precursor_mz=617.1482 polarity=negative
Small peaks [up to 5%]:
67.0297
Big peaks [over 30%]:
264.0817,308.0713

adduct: [2M-H]-
formula: C13H15N3O4S
precursor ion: C26H29N6O8S2-
rdbe: 8
smiles: O=C(O)c1cccc(S(=O)(=O)NCCCn2cccn2)c1
instrument: Bruker timsTOF Pro 2
collision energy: 40 eV
ccs: 231.9
